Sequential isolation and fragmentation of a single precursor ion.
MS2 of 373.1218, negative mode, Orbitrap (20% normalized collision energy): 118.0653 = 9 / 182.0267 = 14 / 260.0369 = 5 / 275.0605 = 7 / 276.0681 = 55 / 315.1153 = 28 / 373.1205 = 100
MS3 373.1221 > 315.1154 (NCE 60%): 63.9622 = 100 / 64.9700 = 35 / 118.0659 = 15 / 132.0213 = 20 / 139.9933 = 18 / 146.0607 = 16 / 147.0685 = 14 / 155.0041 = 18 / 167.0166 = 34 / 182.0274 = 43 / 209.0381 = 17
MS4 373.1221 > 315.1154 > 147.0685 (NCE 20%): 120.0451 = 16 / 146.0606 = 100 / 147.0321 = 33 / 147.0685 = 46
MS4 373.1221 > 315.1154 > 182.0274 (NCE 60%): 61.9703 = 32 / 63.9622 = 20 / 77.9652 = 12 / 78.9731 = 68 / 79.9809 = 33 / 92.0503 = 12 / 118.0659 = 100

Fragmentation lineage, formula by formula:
C19H21N2O4S- -(C2H2O2)-> C17H19N2O2S- -(C8H10NOS)-> C9H9NO-
C19H21N2O4S- -(C2H2O2)-> C17H19N2O2S- -(C9H11N)-> C8H8NO2S-
Fragmented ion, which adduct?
[M-H]-
Empirical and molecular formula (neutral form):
C19H22N2O4S
What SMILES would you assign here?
CC(NS(=O)(=O)c1ccc(OCC(=O)NC2CC2)cc1)c1ccccc1
